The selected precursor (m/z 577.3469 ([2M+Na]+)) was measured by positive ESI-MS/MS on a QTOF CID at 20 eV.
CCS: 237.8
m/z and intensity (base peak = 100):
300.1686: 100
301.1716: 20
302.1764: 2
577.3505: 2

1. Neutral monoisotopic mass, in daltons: 277.1790
2. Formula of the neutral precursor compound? C15H23N3O2
3. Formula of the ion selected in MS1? C30H46N6NaO4+
